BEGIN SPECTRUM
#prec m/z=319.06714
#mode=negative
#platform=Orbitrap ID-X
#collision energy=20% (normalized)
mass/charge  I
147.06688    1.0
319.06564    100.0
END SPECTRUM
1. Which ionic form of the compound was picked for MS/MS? [M-H]-
2. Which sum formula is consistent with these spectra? C14H13FN4O2S
3. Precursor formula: C14H12FN4O2S-
4. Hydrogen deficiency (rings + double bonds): 10
5. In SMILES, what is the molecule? Cc1nc2c(NS(=O)(=O)c3ccc(F)c(C)c3)cccn2n1
6. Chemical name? 4-FLUORO-3-METHYL-N-{2-METHYL-[1,2,4]TRIAZOLO[1,5-A]PYRIDIN-8-YL}BENZENE-1-SULFONAMIDE
